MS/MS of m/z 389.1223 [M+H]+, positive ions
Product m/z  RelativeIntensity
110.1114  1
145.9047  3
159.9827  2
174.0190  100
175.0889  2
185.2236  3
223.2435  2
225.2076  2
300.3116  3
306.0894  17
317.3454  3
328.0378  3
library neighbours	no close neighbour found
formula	C19H15F3N4O2
smiles	Cc1nnc(C2Cc3ccccc3CN2C(=O)c2ccc(C(F)(F)F)nc2)o1
instrument	Bruker timsTOF Pro 2
collision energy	40 eV
ccs	206.3
